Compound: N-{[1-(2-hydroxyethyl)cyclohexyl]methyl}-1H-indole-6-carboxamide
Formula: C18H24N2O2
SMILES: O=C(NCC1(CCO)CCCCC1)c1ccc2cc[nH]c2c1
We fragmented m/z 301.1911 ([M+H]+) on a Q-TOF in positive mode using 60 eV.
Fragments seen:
strong (>30%): 116.0499
medium (5-30%): 144.0446 89.0390
